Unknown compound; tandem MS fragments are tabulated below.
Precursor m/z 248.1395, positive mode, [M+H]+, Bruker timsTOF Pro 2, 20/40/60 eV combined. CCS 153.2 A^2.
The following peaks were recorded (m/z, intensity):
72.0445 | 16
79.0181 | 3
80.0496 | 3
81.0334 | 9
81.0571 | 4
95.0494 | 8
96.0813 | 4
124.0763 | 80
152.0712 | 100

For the [M+H]+ case the neutral comes to 248.1395 - 1.0073 = 247.1322 Da.
Elemental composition C13H17N3O2 (+0.6 ppm, RDBE 7), picked from 6 formulas within 10 ppm.
Proposed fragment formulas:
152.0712 C8H10NO2+, loss of C5H8N2
124.0763 C7H10NO+, loss of C6H8N2O
96.0813 C6H10N+, loss of C7H8N2O2
81.0571 C5H7N+, loss of C8H11N2O2
81.0334 C5H5O+, loss of C8H13N3O
79.0181 C5H3O+, loss of C8H15N3O
72.0445 C3H6NO+, loss of C10H12N2O
Bond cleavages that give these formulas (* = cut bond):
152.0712 *Cc1ccc(C(=O)N(C)C)o1
81.0334 *Cc1ccc(*)o1
79.0181 *Cc1ccc(*)o1
72.0445 *C(=O)N(C)C
Best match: Cc1cc(C)n(Cc2ccc(C(=O)N(C)C)o2)n1 [C13H17N3O2]
